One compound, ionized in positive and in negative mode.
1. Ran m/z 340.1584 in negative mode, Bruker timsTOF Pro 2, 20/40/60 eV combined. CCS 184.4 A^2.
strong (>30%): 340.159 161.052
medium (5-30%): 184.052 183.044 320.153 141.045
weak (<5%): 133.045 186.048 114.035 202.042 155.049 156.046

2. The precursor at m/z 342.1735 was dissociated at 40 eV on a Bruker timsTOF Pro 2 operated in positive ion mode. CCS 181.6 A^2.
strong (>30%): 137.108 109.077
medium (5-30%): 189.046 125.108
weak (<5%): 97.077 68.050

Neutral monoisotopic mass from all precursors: 341.1657 from 340.1584 as [M-H]-; 341.1662 from 342.1735 as [M+H]+.
Question: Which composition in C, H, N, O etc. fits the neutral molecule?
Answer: C18H20FN5O
Question: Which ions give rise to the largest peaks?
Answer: from the [M-H]- precursor, 320.153 C18H18N5O-, 184.052 C10H6N3O-, 183.044 C10H5N3O-, 161.052 C9H6FN2-, 141.045 C9H5N2-
Question: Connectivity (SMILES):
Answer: CCn1nc(C)c(CNC(=O)c2c[nH]nc2-c2ccccc2F)c1C
Question: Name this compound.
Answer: N-[(1-ethyl-3,5-dimethyl-1H-pyrazol-4-yl)methyl]-3-(2-fluorophenyl)-1H-pyrazole-4-carboxamide
